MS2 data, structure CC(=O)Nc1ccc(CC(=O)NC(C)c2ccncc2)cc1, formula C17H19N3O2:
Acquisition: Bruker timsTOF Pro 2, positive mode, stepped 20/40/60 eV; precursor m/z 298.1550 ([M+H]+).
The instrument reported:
**SHORT [up to 5%]** 176.071 [C10H10NO2+]; 134.060 [C8H8NO+]; 123.092 [C7H11N2+]; 79.055 [C6H7+]; 78.034 [C5H4N+]
**MEDIUM [5 to 30%]** 280.145 [C17H18N3O+]; 148.076 [C9H10NO+]; 80.050 [C5H6N+]; 77.039 [C6H5+]
**TALL [over 30%]** 298.156 [C17H20N3O2+]; 256.145 [C15H18N3O+]; 106.066 [C7H8N+]
